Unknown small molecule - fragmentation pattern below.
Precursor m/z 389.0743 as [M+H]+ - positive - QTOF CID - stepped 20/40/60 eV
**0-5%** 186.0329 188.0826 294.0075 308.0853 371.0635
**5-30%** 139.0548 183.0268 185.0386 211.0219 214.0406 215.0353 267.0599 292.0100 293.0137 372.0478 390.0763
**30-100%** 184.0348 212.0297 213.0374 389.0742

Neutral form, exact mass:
388.0664
Composition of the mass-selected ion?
C17H17N4O3S2+
What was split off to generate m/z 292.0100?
C4H7N3
Composition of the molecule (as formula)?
C17H16N4O3S2
In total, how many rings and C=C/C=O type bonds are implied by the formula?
12
Functional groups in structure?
amide; sulfonamide; benzene ring; pyrazole
Putative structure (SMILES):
Cn1ccc(NC(=O)c2ccccc2Sc2ccc(S(N)(=O)=O)cc2)n1
What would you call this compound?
N-(1-methyl-1H-pyrazol-3-yl)-2-[(4-sulfamoylphenyl)sulfanyl]benzamide
